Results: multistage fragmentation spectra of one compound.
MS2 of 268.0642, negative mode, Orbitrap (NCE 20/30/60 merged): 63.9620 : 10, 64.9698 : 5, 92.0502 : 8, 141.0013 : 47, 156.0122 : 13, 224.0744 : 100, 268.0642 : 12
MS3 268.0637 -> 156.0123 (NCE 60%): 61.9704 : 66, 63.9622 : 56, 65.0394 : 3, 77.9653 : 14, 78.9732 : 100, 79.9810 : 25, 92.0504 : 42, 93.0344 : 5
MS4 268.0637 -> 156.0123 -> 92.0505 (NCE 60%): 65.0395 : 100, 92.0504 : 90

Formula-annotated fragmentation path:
C12H14NO4S- -(C6H8O2)-> C6H6NO2S- -(O2S)-> C6H6N-
So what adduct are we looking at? [M-H]-. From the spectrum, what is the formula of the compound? C12H15NO4S. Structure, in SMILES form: O=C(O)C1CCCN(S(=O)(=O)c2ccccc2)C1.
